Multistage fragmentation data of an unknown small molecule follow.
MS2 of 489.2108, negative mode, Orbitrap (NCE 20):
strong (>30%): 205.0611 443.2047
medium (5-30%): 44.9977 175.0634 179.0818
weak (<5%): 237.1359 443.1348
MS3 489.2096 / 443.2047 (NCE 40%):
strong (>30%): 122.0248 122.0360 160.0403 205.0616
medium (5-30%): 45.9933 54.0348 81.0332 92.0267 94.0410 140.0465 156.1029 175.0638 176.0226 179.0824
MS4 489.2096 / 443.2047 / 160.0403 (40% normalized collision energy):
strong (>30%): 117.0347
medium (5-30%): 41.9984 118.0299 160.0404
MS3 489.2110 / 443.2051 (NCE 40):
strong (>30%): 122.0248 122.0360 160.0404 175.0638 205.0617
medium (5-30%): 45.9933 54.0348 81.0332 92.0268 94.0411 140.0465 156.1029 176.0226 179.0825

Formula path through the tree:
C22H29N6O7-, minus CH2O2 gives C21H27N6O5-, minus C12H21N5O3 gives C9H6NO2-
Adduct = [M+HCOO]-
Formula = C21H28N6O5
Smiles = O=C(Nc1cnn(CC(=O)N2CC(C)OC(C)C2)c1)NC(CC)c1cccc([N+](=O)[O-])c1
